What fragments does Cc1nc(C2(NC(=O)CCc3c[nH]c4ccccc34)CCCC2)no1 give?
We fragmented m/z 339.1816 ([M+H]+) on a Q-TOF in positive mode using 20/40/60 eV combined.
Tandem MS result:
strong (>30%): 130.066 151.088 168.114
medium (5-30%): 84.081 109.077 339.182
weak (<5%): 103.055 172.077
Collision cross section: 174.4
